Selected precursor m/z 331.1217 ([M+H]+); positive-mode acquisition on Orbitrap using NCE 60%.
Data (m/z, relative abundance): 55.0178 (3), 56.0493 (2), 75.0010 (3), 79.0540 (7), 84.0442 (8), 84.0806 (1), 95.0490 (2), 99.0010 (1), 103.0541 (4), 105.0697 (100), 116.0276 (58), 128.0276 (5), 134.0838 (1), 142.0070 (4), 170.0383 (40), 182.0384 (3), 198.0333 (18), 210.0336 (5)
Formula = C16H18N4O2S
Groups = amide; lactam; benzene ring
Smiles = Cc1nnc(NC(=O)C2CC(=O)N(C(C)c3ccccc3)C2)s1
Name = N-(5-methyl-1,3,4-thiadiazol-2-yl)-5-oxo-1-(1-phenylethyl)pyrrolidine-3-carboxamide
